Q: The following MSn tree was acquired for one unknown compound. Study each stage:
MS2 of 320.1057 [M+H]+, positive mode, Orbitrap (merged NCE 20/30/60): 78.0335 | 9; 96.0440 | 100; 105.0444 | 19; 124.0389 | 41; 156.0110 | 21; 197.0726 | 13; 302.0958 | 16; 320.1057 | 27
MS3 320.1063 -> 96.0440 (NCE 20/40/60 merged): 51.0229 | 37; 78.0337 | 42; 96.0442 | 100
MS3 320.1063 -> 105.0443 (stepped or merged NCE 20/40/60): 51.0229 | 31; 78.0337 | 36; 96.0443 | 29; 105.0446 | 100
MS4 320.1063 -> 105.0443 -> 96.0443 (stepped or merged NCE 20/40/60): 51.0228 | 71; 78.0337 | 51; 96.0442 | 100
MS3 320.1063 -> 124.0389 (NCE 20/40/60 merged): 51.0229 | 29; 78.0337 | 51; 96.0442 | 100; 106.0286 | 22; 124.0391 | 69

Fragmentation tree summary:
C15H18N3O3S+ -(C9H13NO3S)-> C6H5N2+
Give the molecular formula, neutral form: C15H17N3O3S
Structure, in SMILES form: CC(C)NS(=O)(=O)c1ccc(NC(=O)c2ccccn2)cc1
